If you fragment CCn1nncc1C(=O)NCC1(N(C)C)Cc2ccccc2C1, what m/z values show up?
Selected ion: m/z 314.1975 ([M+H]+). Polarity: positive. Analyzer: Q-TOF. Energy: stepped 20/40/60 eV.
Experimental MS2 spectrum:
DOMINANT, above 30% of base peak: m/z 314.198 [C17H24N5O+]	129.070 [C10H9+]
INTERMEDIATE, 5-30%: m/z 269.140 [C15H17N4O+]	153.078 [C6H9N4O+]	128.063 [C10H8+]	127.055 [C10H7+]	124.051 [C5H6N3O+]
MINOR, below 5%: m/z 217.134 [C13H17N2O+]	160.113 [C11H14N+]	96.056 [C4H6N3+]
Ion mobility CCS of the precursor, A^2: 180.1
